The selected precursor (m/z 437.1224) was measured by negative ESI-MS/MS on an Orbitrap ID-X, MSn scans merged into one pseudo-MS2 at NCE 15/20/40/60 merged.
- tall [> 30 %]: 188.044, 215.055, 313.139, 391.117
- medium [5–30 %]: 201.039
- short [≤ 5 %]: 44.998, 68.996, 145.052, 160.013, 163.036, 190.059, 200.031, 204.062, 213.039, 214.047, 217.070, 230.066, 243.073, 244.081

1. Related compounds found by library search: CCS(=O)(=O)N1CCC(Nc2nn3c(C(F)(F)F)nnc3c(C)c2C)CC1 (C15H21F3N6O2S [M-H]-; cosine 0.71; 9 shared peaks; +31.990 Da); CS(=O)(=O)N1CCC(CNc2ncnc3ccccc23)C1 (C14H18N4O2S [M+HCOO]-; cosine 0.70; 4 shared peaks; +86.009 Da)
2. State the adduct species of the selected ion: [M+HCOO]-
3. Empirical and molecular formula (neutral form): C14H19F3N6O2S
4. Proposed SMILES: Cc1c(NCC2CCCN2S(C)(=O)=O)nn2c(C(F)(F)F)nnc2c1C
